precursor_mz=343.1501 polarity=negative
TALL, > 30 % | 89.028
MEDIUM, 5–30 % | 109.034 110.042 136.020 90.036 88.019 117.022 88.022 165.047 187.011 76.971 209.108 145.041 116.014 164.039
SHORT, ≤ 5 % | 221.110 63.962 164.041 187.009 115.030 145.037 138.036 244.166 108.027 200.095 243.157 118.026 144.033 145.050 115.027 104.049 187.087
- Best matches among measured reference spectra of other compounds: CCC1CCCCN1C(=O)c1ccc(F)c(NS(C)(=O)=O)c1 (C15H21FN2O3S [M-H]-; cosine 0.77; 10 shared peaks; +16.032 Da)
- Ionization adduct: [M-H]-
- Formulas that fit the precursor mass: C14H19F3N6O (+0.4 ppm), C16H25FN2O3S (+1.1 ppm), C11H21ClN10O (-4.2 ppm), C13H29FN2O3S2 (-8.7 ppm); 61 CHNOPSFCl formulas within 10 ppm
- So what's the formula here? C16H25FN2O3S
- Major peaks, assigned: 187.011 C7H6FNO2S-, 136.020 C7H3FNO-, 117.022 C7H3NO-, 110.042 C6H5FN-, 88.019 C6H2N-
- Proposed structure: CC(C)CN(CC(C)C)C(=O)c1ccc(F)c(NS(C)(=O)=O)c1
- Instrument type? Bruker timsTOF Pro 2
- Energy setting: 60 eV
- Collision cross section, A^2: 182.7
